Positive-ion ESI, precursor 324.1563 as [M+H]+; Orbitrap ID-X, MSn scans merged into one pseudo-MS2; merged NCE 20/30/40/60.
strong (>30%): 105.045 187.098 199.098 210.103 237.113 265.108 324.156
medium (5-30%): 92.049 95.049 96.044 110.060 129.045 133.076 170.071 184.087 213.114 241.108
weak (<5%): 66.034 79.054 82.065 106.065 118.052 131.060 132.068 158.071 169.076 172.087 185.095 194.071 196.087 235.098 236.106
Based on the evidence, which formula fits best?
C16H17N7O
Annotate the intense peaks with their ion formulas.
241.108 C13H13N4O+, 213.114 C12H13N4+, 210.103 C13H12N3+, 199.098 C11H11N4+, 187.098 C10H11N4+, 184.087 C11H10N3+, 170.071 C10H8N3+, 105.045 C6H5N2+
Detected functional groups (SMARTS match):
alcohol; pyridine; pyrimidine
Structure, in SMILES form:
c1(-c2nc(C)cc(N3CC(O)(c4cnnn4C)C3)n2)ccccn1
